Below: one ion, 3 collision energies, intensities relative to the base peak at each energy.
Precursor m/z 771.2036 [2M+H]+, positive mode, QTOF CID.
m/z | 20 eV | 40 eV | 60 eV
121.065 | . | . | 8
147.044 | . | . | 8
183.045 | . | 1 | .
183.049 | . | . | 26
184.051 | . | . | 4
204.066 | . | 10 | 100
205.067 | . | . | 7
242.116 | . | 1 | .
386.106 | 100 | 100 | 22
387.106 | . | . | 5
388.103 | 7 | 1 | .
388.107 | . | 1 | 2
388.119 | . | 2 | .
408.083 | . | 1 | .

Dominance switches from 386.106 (C20H20NO5S+) to 204.066 (C11H10NO3+) across the collision energy range.
Q: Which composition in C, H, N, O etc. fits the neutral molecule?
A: C20H19NO5S
Q: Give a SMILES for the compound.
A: N(C)(C(=O)c1cc(=O)c2ccccc2o1)C(C)c1ccc(S(C)(=O)=O)cc1
